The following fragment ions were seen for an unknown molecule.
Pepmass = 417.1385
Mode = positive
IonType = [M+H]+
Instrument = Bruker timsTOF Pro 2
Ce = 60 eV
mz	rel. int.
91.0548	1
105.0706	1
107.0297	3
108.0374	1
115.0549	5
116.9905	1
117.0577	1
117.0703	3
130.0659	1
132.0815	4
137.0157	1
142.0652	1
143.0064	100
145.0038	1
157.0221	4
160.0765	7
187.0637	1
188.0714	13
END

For [M+H]+ the neutral molecule weighs 417.1385 - 1.0073 = 416.1312.
Taking C22H22ClFN2O3 from the 201 candidates at 10 ppm (+2.2 ppm error, RDBE 12).
Assign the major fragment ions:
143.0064 C7H5ClF+, loss of C15H18N2O3
107.0297 C7H4F+, loss of C15H19ClN2O3
Best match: COc1cccc2c(=O)c(C)c(C(=O)NC(c3ccc(Cl)cc3F)C(C)C)[nH]c12 [C22H22ClFN2O3]
